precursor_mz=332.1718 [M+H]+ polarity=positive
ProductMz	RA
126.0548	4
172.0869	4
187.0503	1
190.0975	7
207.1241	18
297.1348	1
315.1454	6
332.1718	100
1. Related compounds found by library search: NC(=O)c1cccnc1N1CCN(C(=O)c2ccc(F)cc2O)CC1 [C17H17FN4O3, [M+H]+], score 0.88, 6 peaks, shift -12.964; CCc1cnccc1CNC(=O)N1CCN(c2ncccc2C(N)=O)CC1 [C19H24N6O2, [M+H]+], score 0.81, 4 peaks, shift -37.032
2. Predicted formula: C16H21N5O3
3. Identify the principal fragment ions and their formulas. 315.1454 C16H19N4O3+, 207.1241 C10H15N4O+, 190.0975 C10H12N3O+
4. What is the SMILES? c1cnc(N2CCN(C(=O)C3CCNC(=O)C3)CC2)c(C(N)=O)c1
5. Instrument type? Orbitrap ID-X
6. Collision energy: NCE 15
